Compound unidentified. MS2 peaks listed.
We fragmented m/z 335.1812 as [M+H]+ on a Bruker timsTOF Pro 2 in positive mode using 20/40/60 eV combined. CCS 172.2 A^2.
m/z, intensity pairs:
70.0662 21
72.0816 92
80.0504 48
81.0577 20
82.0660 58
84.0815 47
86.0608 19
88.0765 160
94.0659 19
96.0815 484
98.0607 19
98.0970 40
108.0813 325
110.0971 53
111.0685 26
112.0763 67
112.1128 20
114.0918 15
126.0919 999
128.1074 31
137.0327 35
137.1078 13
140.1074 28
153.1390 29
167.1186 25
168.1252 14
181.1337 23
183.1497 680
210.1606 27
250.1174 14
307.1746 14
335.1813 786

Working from [M+H]+: M = 335.1812 - 1.0073 = 334.1739 Da.
Exam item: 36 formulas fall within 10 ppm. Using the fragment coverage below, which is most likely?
C14H26N2O7 -0.2 ppm, 100%
C15H30N2O2S2 -2.8 ppm, 100%
C13H21F3N6O +3.1 ppm, 100%
C15H22N6O3 -4.2 ppm, 100%
C13H27ClN6S +9.8 ppm, 100%
Peak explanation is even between C13H21F3N6O and C14H26N2O7. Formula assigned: C13H21F3N6O (+3.1 ppm, RDBE 5).
Assign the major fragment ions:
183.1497 C10H19N2O+, loss of C3H3F3N4
126.0919 C7H12NO+, loss of C6H10F3N5
108.0813 C7H10N+, loss of C6H12F3N5O
96.0815 C6H10N+, loss of C7H12F3N5O
72.0816 C4H10N+, loss of C9H12F3N5O
Here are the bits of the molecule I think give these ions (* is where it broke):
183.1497 *CN1CCOC2CCN(CC)CC21
126.0919 *OC1CCN(CC)CC1*
108.0813 *C1CCN(CC)CC1*
Assigned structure CCN1CCC2OCCN(Cc3nnnn3CC(F)(F)F)C2C1; molecular formula C13H21F3N6O.
